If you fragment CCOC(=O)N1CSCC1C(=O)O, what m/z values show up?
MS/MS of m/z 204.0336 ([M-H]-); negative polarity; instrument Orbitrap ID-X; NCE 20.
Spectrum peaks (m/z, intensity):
43.019,3 <C2H3O->
86.024,10 <C3H4NO2->
114.056,100 <C5H8NO2->
204.033,2 <C7H10NO4S->
